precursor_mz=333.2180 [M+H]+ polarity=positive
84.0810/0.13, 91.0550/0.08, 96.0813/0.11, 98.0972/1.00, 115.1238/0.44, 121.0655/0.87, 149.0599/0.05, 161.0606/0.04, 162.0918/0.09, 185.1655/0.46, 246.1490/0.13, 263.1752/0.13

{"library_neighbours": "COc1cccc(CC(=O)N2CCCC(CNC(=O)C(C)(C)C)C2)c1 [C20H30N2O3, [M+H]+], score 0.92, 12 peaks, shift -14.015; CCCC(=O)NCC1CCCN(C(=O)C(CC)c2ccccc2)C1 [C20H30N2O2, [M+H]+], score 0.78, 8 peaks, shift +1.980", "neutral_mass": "332.2100", "formula": "C19H28N2O3", "precursor_ion": "C19H29N2O3+", "fragments": "263.1752 C15H23N2O2+; 185.1655 C10H21N2O+; 121.0655 C8H9O+; 115.1238 C6H15N2+; 98.0972 C6H12N+", "diagnostic_ions": "91.0550 = benzyl/tropylium, 84.0810 = tetrahydropyridinium (piperidine type)", "smiles": "COc1cccc(CC(=O)N2CCCC(CNC(=O)C(C)C)C2)c1", "instrument": "Bruker timsTOF Pro 2", "collision_energy": "40 eV", "ccs": "180.2"}
